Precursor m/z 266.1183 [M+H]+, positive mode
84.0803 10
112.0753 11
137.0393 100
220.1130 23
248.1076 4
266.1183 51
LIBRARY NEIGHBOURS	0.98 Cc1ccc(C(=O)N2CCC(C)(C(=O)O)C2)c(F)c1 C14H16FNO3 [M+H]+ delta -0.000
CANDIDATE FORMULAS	C10H15N7S (+0.2 ppm), C12H18F3NS (-0.7 ppm), C14H16FNO3 (-1.5 ppm), C7H16FN7OS (-4.1 ppm); 10 CHNOPSFCl formulas within 5 ppm
FORMULA	C14H16FNO3
NEUTRAL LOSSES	H2O (water) to 248.1076; CH2O2 (formic acid (or H2O + CO)) to 220.1130
GROUPS	carboxylic acid; amide; benzene ring; pyrrolidine; aryl fluoride
SMILES	Cc1ccc(C(=O)N2CCC(C)(C(=O)O)C2)cc1F
INSTRUMENT	Orbitrap ID-X
COLLISION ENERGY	NCE 20%
